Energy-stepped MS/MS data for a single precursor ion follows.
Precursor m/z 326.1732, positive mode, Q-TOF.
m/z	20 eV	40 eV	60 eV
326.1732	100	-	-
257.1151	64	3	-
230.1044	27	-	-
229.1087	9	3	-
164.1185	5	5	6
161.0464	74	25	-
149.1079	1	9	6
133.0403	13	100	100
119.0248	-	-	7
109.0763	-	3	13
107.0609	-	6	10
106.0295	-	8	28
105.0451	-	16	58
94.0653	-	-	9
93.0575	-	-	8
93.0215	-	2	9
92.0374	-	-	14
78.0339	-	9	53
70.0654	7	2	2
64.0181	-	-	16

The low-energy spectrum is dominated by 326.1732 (C16H20N7O+), the high-energy spectrum by 133.0403 (C7H5N2O+).
Precursor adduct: [M+H]+. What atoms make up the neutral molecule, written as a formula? C16H19N7O. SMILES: c1(C)n[nH]c(C)c1C1CCCN1C(=O)c1cnc2c(c1)nnn2C.
